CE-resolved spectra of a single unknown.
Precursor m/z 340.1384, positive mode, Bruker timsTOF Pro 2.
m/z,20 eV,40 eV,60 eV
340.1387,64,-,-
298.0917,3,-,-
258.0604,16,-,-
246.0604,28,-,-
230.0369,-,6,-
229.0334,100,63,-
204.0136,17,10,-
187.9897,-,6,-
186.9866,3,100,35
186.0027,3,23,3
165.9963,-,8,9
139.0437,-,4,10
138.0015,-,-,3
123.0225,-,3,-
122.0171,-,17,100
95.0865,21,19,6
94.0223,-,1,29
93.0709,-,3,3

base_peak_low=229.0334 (C10H10FO3S+); base_peak_high=122.0171 (C7H3FO+)
1. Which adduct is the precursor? [M+H]+
2. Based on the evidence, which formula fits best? C17H22FNO3S
3. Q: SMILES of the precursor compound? CC(C)S(=O)(=O)c1ccc(F)c(C(=O)NCC2CC=CCC2)c1
